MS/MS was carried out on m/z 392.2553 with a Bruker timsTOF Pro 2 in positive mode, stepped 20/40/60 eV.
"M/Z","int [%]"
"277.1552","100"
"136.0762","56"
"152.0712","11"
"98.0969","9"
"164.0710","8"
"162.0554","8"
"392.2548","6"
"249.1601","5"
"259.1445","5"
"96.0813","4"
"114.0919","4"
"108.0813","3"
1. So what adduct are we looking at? [M+H]+
2. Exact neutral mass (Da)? 391.2471
3. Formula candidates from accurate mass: C21H33N3O4 (+2.3 ppm), C12H32F3N9S (+6.8 ppm), C26H33NO2 (-7.9 ppm); 34 CHNOPSFCl formulas within 10 ppm
4. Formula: C21H33N3O4
5. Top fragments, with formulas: 277.1552 C15H21N2O3+; 164.0710 C9H10NO2+; 162.0554 C9H8NO2+; 136.0762 C8H10NO+; 98.0969 C6H12N+
6. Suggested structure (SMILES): Cc1cn(C)c(CC(=O)N2CCCC(C)(O)C2)c1C(=O)N1CCCC(C)(O)C1
